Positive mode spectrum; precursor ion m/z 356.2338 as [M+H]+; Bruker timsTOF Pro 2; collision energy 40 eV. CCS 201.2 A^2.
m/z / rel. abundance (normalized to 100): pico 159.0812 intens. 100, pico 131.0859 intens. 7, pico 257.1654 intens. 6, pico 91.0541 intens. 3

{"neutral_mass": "355.2260", "precursor_ion": "C21H30N3O2+", "fragments": "257.1654 C16H21N2O+; 159.0812 C11H11O+; 131.0859 C10H11+; 91.0541 C7H7+", "formula": "C21H29N3O2", "name": "1-(pyrrolidin-1-yl)-2-[4-(5,6,7,8-tetrahydronaphthalene-2-carbonyl)piperazin-1-yl]ethan-1-one", "smiles": "c12cc(C(=O)N3CCN(CC(=O)N4CCCC4)CC3)ccc1CCCC2"}
